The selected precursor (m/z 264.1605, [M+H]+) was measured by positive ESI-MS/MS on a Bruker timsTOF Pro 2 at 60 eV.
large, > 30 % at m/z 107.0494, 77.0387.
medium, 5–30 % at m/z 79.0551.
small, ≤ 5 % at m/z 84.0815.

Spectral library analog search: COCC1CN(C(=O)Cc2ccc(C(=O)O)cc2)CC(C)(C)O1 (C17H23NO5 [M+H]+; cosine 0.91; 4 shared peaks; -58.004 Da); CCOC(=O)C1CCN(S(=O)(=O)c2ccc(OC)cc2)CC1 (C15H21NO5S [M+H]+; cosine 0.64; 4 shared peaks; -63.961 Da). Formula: C15H21NO3. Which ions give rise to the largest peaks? 107.0494 C7H7O+; 79.0551 C6H7+; 77.0387 C6H5+. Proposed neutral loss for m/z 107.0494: C8H15NO2. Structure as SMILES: CCOc1ccc(CC(=O)NCC2(O)CCC2)cc1.
